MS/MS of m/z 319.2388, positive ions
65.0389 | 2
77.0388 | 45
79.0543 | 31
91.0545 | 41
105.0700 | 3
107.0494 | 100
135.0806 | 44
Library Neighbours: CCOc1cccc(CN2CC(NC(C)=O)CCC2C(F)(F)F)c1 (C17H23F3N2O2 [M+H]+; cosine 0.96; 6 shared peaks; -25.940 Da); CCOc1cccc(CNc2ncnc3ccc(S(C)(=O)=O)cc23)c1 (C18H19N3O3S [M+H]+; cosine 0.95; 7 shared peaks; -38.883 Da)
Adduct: [M+H]+
Formula: C19H30N2O2
Smiles: CCCNC(=O)C1(NCc2cccc(OCC)c2)CCCCC1
Instrument: Bruker timsTOF Pro 2
Collision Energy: 60 eV
Ccs: 187.5
